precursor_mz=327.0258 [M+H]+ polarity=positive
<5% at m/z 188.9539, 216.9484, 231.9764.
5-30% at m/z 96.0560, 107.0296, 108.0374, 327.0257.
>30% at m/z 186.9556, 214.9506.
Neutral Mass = 326.0179
Formula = C12H12BrFN4O
Fragments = 214.9506 C8H5BrFO+; 186.9556 C7H5BrF+; 108.0374 C7H5F+
Smiles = n1c[nH]nc1C(C)NC(=O)c1cc(F)cc(Br)c1C
Name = 3-bromo-5-fluoro-2-methyl-N-[1-(1H-1,2,4-triazol-3-yl)ethyl]benzamide
Instrument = Bruker timsTOF Pro 2
Collision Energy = stepped 20/40/60 eV
Ccs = 167.3
